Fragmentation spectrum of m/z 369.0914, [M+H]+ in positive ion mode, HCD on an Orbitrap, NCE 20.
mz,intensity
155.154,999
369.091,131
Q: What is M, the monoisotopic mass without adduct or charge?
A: 368.0848
Q: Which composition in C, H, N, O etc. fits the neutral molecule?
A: C15H21BrN4O2
Q: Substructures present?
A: tertiary amine, piperazine, furan, aryl bromide
Q: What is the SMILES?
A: CC(C)CN1CCN(Cc2nnc(-c3ccc(Br)o3)o2)CC1
